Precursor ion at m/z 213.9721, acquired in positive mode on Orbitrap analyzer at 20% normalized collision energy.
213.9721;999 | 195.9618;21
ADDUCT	[M+H]+
NEUTRAL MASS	212.9651
FORMULA	C8H4ClNO2S
SMILES	O=C(O)c1csc2cc(Cl)cnc12
